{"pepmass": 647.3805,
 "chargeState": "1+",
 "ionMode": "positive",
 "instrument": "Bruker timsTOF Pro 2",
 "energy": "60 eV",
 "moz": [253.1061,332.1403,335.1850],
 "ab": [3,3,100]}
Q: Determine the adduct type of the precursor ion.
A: [2M+Na]+
Q: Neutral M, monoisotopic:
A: 312.1950
Q: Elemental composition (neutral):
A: C18H24N4O
Q: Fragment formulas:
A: 335.1850 C18H24N4NaO+
Q: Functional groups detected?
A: amide, benzene ring
Q: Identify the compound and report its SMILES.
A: O=C(CCCc1ccccc1)Nc1ncn(C2CCCCC2)n1
